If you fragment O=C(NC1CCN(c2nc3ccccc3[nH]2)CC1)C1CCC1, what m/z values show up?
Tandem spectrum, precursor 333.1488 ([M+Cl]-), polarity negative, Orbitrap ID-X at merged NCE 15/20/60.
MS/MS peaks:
big peaks (>30%): m/z 297.1720
mid-size peaks (5-30%): m/z 70.0293	98.0606	132.0561	144.0559	215.1295	269.1400	333.1482
small peaks (<5%): m/z 41.9982	198.1028
